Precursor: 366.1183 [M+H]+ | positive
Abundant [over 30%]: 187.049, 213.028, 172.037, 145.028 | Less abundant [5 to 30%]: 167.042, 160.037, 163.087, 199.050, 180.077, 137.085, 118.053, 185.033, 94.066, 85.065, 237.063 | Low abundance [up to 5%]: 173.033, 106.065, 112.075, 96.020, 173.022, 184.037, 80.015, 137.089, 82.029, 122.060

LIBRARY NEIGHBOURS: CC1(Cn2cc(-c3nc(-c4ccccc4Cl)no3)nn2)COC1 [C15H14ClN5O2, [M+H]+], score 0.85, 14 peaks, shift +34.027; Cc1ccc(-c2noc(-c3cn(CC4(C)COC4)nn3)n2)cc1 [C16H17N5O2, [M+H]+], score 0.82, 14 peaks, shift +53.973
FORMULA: C16H14F3N5O2
FRAGMENTS: 213.028 C9H4F3N2O+; 187.049 C8H6F3N2+; 185.033 C8H4F3N2+; 85.065 C5H9O+
GROUPS: benzene ring, trifluoromethyl
SMILES: CC1(Cn2cc(-c3nc(-c4cccc(C(F)(F)F)c4)no3)nn2)COC1
INSTRUMENT: Bruker timsTOF Pro 2
COLLISION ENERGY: 40 eV
CCS: 190.5
